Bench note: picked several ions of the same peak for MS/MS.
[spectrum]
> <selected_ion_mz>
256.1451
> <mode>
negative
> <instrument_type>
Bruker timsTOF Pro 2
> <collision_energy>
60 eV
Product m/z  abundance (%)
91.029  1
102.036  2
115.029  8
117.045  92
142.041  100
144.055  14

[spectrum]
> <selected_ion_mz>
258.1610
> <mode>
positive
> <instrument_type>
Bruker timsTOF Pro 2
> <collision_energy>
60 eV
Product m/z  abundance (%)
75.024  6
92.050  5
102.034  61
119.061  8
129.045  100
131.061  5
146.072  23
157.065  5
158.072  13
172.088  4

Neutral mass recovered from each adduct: 257.1524 from 256.1451 as [M-H]-; 257.1537 from 258.1610 as [M+H]+.
formula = C15H19N3O
fragments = from the [M-H]- precursor, 144.055 C8H6N3-; 142.041 C8H4N3-
smiles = c1ccc2c(NCCCC3CCOC3)ncnc2c1
